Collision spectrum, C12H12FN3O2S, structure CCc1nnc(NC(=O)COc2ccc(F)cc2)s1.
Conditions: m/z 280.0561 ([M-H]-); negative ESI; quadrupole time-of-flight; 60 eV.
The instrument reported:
- STRONG (above 30% of base peak): 111.025 [C6H4FO-]
- MEDIUM (5-30%): 91.019 [C6H3O-], 135.037
